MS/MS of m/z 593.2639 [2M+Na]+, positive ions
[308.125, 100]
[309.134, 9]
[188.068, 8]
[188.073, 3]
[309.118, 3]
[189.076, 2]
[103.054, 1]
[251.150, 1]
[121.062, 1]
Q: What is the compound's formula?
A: C17H19NO3
Q: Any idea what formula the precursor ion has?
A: C34H38N2NaO6+
Q: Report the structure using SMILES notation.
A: COC(C(=O)NC1CCCc2occc21)c1ccccc1
Q: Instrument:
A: Bruker timsTOF Pro 2
Q: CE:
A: 60 eV
Q: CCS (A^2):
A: 249.8
